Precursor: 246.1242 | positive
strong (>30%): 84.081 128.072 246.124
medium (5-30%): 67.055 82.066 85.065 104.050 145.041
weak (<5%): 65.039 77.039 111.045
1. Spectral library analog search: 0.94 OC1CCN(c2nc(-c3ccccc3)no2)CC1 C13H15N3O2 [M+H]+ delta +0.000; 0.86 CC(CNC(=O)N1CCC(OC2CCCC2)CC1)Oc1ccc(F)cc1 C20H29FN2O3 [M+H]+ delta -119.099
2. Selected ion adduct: [M+H]+
3. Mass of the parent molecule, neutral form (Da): 245.1164
4. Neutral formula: C13H15N3O2
5. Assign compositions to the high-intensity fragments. 145.041 C8H5N2O+, 85.065 C5H9O+, 84.081 C5H10N+, 82.066 C5H8N+, 67.055 C5H7+
6. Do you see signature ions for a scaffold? 84.081 = tetrahydropyridinium (piperidine type), 77.039 = phenyl
7. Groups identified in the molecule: alcohol, benzene ring, piperidine
8. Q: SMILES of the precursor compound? OC1CCCN(c2nc(-c3ccccc3)no2)C1
9. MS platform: Bruker timsTOF Pro 2
10. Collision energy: stepped 20/40/60 eV
11. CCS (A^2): 154.6
